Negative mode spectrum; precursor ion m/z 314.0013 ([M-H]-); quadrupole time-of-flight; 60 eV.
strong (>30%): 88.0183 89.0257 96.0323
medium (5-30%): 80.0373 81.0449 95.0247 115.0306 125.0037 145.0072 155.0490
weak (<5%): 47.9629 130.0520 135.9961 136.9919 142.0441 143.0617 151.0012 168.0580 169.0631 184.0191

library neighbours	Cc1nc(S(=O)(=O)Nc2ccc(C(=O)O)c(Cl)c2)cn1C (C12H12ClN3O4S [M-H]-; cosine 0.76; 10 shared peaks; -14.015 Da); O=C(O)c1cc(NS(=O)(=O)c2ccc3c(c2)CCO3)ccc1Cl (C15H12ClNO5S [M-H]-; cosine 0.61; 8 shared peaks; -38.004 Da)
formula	C11H10ClN3O4S
fragments	145.0072 C4H5N2O2S-, 88.0183 C6H2N-, 81.0449 C4H5N2-
smiles	c1cc(C(=O)O)c(Cl)cc1NS(=O)(=O)c1cn(C)cn1
